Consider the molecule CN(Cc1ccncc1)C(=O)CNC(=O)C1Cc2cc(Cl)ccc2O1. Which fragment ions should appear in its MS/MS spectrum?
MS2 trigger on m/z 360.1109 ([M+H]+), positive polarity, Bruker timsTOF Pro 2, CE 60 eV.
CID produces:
107.061/100 125.016/88 80.050/55 92.050/37 123.092/21 122.084/20 153.011/19
CCS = 170.2
